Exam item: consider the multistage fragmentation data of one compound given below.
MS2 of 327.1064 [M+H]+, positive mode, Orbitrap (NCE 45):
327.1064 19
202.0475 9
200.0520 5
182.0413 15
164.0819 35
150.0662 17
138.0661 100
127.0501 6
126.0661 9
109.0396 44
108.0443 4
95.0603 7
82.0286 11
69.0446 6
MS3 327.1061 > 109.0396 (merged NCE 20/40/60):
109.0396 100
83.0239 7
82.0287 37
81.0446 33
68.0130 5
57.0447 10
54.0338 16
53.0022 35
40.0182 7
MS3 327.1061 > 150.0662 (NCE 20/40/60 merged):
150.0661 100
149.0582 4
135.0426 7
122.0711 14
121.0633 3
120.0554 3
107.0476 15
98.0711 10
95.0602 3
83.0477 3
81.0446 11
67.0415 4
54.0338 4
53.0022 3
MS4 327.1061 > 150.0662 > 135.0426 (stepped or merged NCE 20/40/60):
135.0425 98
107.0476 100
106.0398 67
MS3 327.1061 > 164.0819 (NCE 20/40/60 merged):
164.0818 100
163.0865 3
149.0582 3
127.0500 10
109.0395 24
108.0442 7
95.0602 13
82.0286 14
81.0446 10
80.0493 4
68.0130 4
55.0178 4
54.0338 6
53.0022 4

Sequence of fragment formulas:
C14H14F3N4O2+ -(C9H9F3N2O)-> C5H5N2O+
C14H14F3N4O2+ -(C7H6F3NO)-> C7H8N3O+ -(CH3)-> C6H5N3O+
C14H14F3N4O2+ -(C6H4F3NO)-> C8H10N3O+
Formula	C14H13F3N4O2
Smiles	COc1ccnc(N2CC(Oc3ccnc(C(F)(F)F)c3)C2)n1
